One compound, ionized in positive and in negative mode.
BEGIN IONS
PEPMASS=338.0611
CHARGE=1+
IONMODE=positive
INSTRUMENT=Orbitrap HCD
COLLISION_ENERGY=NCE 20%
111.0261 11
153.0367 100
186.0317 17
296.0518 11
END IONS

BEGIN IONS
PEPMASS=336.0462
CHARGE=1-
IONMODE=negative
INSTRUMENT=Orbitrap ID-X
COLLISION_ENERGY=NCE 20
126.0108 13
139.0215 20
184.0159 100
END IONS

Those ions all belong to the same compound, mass 337.0538 from 338.0611 as [M+H]+; 337.0535 from 336.0462 as [M-H]-.
{"formula": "C16H16ClNO3S", "fragments": "from the [M+H]+ precursor, 296.0518 C14H15ClNO2S+, 186.0317 C8H9ClNO2+, 153.0367 C8H9OS+, 111.0261 C6H7S+", "smiles": "CC(=O)c1ccc(CCNC(=O)COc2ccc(Cl)cc2)s1"}
